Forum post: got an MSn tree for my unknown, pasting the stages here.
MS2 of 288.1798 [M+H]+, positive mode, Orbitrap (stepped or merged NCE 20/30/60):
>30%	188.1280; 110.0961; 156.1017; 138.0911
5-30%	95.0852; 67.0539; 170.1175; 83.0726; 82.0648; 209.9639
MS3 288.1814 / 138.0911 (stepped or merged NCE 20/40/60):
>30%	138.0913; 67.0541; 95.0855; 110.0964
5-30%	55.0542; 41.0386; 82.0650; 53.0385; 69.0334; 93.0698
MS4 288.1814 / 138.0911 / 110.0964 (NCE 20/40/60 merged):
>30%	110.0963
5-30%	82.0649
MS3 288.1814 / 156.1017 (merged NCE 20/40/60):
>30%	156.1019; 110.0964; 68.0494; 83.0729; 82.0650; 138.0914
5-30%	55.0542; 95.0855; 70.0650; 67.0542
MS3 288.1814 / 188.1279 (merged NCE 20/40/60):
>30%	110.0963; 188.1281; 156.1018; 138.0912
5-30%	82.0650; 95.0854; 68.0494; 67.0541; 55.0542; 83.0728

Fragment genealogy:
C14H26NO5+, minus C6H14O4 gives C8H12NO+, minus CO gives C7H12N+
C14H26NO5+, minus C6H12O3 gives C8H14NO2+
C14H26NO5+, minus C5H8O2 gives C9H18NO3+
Elemental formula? C14H25NO5
Please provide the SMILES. COC(C(C)C(=O)O)C1CCCN1C(=O)OC(C)(C)C
